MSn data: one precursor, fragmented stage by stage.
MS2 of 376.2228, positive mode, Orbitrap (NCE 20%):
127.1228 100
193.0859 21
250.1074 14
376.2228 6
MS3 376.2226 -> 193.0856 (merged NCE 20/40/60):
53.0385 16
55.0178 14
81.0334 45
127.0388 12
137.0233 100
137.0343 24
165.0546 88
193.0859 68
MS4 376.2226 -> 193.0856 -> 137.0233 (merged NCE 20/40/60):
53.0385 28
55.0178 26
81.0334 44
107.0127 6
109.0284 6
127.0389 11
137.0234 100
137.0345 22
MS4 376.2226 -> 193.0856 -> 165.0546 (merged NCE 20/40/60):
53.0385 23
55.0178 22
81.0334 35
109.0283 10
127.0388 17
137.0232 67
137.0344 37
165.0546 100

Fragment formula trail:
C20H30N3O4+ -(C9H17N3O)-> C11H13O3+ -(C4H8)-> C7H5O3+
C20H30N3O4+ -(C9H17N3O)-> C11H13O3+ -(C2H4)-> C9H9O3+
Adduct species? [M+H]+. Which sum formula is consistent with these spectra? C20H29N3O4. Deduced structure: CCOc1ccc(C(=O)NCC(=O)N2CCN3CCCC3C2)cc1OCC.
